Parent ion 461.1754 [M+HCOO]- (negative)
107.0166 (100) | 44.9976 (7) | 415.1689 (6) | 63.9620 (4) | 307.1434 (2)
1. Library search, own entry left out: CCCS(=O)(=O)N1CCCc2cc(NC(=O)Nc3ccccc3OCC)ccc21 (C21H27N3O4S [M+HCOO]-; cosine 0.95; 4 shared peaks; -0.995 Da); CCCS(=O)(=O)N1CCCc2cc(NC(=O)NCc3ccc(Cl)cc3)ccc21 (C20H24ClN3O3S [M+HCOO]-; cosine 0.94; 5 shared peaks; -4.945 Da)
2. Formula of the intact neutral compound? C22H28N2O4S
3. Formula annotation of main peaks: 415.1689 C22H27N2O4S-, 107.0166 C3H7O2S-, 63.9620 O2S-
4. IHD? 10
5. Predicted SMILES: CCCS(=O)(=O)N1CCCc2cc(NC(=O)Cc3ccc(OCC)cc3)ccc21
6. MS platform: Orbitrap ID-X
7. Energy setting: 20% (normalized)
